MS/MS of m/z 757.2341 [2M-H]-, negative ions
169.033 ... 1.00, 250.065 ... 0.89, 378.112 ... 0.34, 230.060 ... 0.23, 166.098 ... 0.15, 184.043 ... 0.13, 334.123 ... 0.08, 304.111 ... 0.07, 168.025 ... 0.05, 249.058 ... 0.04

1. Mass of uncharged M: 379.1202
2. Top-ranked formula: C17H21N3O5S
3. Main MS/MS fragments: 230.060 C8H12N3O3S-, 184.043 C8H10NO2S-, 168.025 C6H6N3OS-, 166.098 C8H12N3O-
4. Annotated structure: n1(C2CCOCC2)ccc(NS(=O)(=O)c2ccc(CC)c(C(=O)O)c2)n1
5. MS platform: Bruker timsTOF Pro 2
6. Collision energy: 60 eV
7. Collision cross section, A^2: 254.5
